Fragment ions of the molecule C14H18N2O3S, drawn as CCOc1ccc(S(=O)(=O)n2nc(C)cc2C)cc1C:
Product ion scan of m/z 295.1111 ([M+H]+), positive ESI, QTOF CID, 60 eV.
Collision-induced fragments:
peak_list = [(77.0400, 66), (78.0474, 28), (79.0556, 17), (91.0553, 100), (95.0504, 4), (103.0547, 3), (105.0343, 18), (105.0711, 14), (106.0422, 21), (115.0552, 16), (119.0492, 2), (120.0577, 6), (123.0449, 11)]
Collision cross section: 167.4
